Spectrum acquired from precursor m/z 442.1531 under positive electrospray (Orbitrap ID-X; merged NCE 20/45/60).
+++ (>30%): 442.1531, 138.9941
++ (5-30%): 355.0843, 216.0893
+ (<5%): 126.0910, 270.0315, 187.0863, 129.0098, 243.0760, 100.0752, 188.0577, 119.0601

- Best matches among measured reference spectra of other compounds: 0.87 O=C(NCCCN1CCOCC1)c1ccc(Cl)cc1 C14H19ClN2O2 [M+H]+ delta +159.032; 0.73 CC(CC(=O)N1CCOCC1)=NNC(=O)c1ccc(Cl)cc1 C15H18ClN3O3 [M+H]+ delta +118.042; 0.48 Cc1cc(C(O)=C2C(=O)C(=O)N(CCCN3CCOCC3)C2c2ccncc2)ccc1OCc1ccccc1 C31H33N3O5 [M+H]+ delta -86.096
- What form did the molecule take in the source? [M+H]+
- Molecular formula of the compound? C23H24ClN3O4
- Top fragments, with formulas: 355.0843 C19H16ClN2O3+, 126.0910 C7H12NO+
- SMILES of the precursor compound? O=C1C(=O)N(CCCN2CCOCC2)C(c2cccnc2)C1=C(O)c1ccc(Cl)cc1
